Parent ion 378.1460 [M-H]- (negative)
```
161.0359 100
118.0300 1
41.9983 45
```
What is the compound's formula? C21H21N3O4. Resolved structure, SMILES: COc1cccc(C2(NC(=O)CCn3c(=O)[nH]c(=O)c4ccccc43)CC2)c1. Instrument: Orbitrap ID-X. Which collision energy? NCE 60.
